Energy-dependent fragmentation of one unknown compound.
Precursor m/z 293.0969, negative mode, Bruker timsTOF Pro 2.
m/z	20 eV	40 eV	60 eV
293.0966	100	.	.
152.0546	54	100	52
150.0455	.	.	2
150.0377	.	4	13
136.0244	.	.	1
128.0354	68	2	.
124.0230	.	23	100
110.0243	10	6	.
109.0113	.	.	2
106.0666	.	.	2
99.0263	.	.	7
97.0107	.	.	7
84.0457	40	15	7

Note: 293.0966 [C14H17N2O3S-] is the top peak at low CE, replaced by 124.0230 [C6H6NS-] once the energy is high.
Q: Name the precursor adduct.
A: [M-H]-
Q: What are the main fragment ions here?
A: 152.0546 C8H10NS-; 150.0377 C8H8NS-; 128.0354 C5H6NO3-; 124.0230 C6H6NS-; 84.0457 C4H6NO-
Q: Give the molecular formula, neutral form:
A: C14H18N2O3S
Q: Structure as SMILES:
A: O=C(O)C1CC1C(=O)NCCc1nc2c(s1)CCCC2
Q: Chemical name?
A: 2-{[2-(4,5,6,7-tetrahydro-1,3-benzothiazol-2-yl)ethyl]carbamoyl}cyclopropane-1-carboxylic acid
